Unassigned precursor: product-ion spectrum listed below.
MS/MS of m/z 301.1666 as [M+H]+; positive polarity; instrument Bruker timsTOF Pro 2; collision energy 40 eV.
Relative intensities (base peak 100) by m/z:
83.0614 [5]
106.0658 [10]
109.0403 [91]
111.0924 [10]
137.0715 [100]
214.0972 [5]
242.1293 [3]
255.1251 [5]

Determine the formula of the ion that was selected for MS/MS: C16H21N4O2+. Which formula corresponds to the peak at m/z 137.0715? C7H9N2O+. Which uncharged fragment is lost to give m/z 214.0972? C4H9NO. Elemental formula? C16H20N4O2. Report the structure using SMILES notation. CCn1nc(C)cc1C(=O)Nc1ccc(CCC(N)=O)cc1.
